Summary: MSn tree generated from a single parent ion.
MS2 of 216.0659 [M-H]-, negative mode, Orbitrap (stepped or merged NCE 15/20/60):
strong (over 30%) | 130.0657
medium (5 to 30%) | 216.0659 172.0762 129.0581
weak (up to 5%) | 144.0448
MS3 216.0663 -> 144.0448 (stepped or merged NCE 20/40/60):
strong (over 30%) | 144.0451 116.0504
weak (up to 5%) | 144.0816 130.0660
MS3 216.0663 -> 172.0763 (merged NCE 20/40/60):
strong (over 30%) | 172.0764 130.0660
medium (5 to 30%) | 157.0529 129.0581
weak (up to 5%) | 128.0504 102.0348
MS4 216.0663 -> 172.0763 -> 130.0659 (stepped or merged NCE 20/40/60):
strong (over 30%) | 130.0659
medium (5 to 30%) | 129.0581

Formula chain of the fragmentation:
C12H10NO3- -(C3H4O2)-> C9H6NO-
C12H10NO3- -(CO2)-> C11H10NO- -(C2H2O)-> C9H8N-
FORMULA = C12H11NO3
SMILES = C(=O)(O)c1c(-c2ccccc2C)noc1C
